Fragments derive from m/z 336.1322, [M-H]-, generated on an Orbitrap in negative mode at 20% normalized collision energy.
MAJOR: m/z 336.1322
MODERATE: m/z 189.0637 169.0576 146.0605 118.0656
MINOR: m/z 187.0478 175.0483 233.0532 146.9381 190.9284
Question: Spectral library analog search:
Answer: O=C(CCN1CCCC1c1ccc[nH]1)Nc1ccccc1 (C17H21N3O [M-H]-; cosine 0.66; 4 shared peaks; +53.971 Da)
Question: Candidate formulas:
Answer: C17H18F3N3O (-2.1 ppm), C13H24ClN3O5 (-2.9 ppm), C14H27NO4S2 (+3.9 ppm), C11H23ClF3N3O3 (+4.4 ppm); 23 CHNOPSFCl formulas within 5 ppm
Question: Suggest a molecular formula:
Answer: C17H18F3N3O
Question: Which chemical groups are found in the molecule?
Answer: amide, benzene ring, pyrazole, trifluoromethyl
Question: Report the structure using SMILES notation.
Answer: CC(NC(=O)Cn1nc(C(F)(F)F)cc1C1CC1)c1ccccc1
